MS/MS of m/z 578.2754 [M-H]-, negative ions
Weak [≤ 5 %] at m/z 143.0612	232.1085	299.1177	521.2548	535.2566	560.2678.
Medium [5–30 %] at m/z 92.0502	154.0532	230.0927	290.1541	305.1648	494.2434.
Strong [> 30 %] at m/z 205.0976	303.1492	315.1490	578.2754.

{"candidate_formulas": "C28H48Cl2FN3O2S (-0.3 ppm), C22H51ClN5O4PS2 (+3.1 ppm), C34H37N5O4 (-3.2 ppm); 168 CHNOPSFCl formulas within 5 ppm", "formula": "C34H37N5O4", "rdbe": "19", "class": "Benzene and substituted derivatives / Anilides", "smiles": "Cc1c(NC(=O)c2ccc(C(C)(C)C)cc2)cccc1-c1cn(C)c(=O)c(Nc2ccc(C(=O)N3CCOCC3)cc2)n1", "instrument": "Orbitrap ID-X", "collision_energy": "merged NCE 20/45/60"}
